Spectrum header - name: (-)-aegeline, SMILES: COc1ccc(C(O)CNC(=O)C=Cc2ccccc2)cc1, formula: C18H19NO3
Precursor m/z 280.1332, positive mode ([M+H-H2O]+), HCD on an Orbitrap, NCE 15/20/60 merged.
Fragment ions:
131.0488	100	C9H7O+
103.0539	86	C8H7+
280.1335	20	C18H18NO2+
95.0488	4	C6H7O+
159.0803	3	C11H11O+
135.0437	3	C8H7O2+
